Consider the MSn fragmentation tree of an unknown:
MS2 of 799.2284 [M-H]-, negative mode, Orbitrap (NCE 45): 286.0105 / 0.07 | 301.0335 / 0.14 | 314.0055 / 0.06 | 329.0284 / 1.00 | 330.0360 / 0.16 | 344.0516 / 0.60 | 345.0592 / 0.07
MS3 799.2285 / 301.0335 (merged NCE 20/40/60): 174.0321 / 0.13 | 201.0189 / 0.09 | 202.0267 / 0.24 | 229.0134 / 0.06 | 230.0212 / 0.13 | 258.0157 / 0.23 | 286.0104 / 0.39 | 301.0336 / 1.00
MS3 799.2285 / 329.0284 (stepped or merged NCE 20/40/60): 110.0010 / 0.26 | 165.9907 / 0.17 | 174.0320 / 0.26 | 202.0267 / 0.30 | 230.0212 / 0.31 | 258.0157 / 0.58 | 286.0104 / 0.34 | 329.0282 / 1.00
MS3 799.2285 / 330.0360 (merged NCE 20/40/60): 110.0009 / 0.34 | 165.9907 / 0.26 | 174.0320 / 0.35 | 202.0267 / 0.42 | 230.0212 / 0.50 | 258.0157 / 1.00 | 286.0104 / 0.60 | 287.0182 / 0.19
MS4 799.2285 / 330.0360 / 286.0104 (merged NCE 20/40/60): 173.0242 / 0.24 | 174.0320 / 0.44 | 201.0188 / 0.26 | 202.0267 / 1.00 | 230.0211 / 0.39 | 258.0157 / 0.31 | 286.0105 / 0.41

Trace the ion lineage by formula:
C35H43O21-, minus C20H34O14 gives C15H9O7-
C35H43O21-, minus C19H34O13 gives C16H9O8-
C35H43O21-, minus C19H33O13 gives C16H10O8-, minus C2H4O gives C14H6O7-
Formula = C35H44O21
Class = Flavonoids / Flavonoid glycosides
Smiles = COc1cc(-c2oc3cc(O)c(OC)c(O)c3c(=O)c2OC2OC(COC3OC(C)C(O)C(O)C3O)C(O)C(O)C2OC2OC(C)C(O)C(O)C2O)ccc1O
